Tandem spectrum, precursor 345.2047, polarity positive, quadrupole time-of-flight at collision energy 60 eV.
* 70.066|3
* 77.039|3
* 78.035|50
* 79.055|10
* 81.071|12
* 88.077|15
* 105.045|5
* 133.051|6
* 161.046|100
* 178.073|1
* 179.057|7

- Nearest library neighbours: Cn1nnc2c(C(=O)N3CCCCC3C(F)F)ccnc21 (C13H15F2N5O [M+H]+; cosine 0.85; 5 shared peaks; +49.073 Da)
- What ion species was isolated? [M+H]+
- If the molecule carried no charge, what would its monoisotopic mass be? 344.1961
- Formula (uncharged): C17H24N6O2
- MS2 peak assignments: 161.046 C7H5N4O+; 88.077 C4H10NO+; 81.071 C6H9+; 79.055 C6H7+; 78.035 C5H4N+
- Which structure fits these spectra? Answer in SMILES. Cn1nnc2c(C(=O)N3CCC(C)(N4CCOCC4)CC3)ccnc21
